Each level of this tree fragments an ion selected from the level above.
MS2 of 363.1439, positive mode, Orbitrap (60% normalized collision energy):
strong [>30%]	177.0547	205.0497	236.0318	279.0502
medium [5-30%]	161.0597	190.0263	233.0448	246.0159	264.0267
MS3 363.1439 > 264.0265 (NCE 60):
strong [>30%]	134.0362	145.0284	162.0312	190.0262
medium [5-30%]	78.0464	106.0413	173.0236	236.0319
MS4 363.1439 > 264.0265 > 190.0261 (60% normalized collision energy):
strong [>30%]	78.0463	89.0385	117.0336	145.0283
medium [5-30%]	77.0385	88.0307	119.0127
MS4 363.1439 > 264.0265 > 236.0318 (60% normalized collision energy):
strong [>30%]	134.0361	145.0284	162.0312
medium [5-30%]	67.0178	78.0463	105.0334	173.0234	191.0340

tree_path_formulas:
C19H23O7+ -(C7H15)-> C12H8O7+ -(C2H2O3)-> C10H6O4+
C19H23O7+ -(C7H15)-> C12H8O7+ -(CO)-> C11H8O6+
Q: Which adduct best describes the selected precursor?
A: [M+H]+
Q: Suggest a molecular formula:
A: C19H22O7
Q: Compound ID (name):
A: CU-CPT22
Q: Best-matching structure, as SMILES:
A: C(=O)(OCCCCCC)c1cc(=O)c(O)c2c(O)c(O)c(OC)cc2c1
